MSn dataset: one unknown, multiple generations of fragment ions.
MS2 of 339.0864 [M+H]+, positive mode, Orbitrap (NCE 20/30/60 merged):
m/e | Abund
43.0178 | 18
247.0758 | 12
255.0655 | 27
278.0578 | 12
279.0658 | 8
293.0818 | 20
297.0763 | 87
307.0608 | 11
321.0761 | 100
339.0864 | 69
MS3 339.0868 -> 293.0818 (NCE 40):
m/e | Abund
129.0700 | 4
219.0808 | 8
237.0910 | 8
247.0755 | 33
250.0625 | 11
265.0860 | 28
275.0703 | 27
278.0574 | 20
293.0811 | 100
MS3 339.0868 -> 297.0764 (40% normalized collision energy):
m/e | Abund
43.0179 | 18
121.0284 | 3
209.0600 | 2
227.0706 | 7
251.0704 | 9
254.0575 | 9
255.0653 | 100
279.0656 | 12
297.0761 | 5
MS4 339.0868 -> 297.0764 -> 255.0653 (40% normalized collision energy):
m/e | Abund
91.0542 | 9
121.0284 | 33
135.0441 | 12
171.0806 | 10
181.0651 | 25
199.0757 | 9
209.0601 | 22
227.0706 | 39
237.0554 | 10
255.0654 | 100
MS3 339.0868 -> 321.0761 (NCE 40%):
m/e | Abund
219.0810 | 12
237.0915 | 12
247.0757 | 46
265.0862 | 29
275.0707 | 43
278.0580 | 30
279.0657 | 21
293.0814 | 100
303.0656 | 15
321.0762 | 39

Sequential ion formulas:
C19H15O6+ -(CH2O2)-> C18H13O4+
C19H15O6+ -(C2H2O)-> C17H13O5+ -(C2H2O)-> C15H11O4+
C19H15O6+ -(H2O)-> C19H13O5+
{"formula": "C19H14O6", "np_class": "Polyketides; Polycyclic aromatic polyketides; Angucyclines", "name": "Rabelomycin", "smiles": "CC1(O)CC(=O)c2c(cc(O)c3c2C(=O)c2cccc(O)c2C3=O)C1", "main_genus": "Streptomyces"}
